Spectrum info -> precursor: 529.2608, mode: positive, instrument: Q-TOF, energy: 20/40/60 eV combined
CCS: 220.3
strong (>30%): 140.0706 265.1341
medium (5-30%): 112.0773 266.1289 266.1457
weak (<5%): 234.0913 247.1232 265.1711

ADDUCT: [2M+H]+
FORMULA: C14H17FN2O2
PRECURSOR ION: C28H35F2N4O4+
SMILES: Cc1cc(NC(=O)C2CCN(C)C(=O)C2)ccc1F
